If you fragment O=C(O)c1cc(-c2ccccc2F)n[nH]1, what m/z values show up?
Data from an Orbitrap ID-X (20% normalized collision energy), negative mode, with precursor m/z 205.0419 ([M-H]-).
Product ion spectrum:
INTENSE	161.0513 [C9H6FN2-]
MODERATE	40.0188, 65.0140 [C3HN2-], 141.0452 [C9H5N2-]
FAINT	120.0250, 205.0410 [C10H6FN2O2-]
